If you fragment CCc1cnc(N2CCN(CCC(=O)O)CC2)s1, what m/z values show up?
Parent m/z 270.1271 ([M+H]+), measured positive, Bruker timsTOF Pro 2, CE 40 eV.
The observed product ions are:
over 30% at m/z 155.065 [C7H11N2S+].
5 to 30% at m/z 82.066 [C5H8N+]	87.027	128.055	129.049 [C5H9N2S+]	140.041 [C6H8N2S+]	141.049 [C6H9N2S+]	181.080 [C9H13N2S+].
up to 5% at m/z 80.050 [C5H6N+]	139.033 [C6H7N2S+]	153.050 [C7H9N2S+]	167.064 [C8H11N2S+].
